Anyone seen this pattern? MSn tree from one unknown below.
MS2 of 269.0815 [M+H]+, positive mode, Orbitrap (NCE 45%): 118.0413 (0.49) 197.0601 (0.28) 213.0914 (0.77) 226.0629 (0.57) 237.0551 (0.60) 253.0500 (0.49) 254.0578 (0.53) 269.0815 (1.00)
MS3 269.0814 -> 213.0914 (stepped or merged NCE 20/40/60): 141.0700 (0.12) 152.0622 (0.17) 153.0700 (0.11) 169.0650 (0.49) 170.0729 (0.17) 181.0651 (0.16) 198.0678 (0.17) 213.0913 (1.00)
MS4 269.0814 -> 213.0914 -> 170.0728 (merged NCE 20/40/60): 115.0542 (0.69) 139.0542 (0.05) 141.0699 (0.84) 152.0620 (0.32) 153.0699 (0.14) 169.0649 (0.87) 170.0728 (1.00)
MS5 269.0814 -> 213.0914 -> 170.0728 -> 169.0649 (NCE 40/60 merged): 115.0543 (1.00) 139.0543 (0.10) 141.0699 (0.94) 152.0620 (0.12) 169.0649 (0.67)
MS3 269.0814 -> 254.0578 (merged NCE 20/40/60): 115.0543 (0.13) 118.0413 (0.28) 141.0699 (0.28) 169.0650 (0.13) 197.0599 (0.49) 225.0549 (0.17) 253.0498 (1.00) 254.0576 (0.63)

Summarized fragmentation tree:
C16H13O4+ -(C2O2)-> C14H13O2+ -(C2H3O)-> C12H10O+ -(H)-> C12H9O+
C16H13O4+ -(CH3)-> C15H10O4+
Question: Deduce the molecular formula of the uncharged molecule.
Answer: C16H12O4
Question: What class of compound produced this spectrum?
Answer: Phenylpropanoids and polyketides > Isoflavonoids > O-methylated isoflavonoids
Question: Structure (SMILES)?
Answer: COc1ccc(-c2coc3cc(O)ccc3c2=O)cc1
Question: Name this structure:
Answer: formononetin
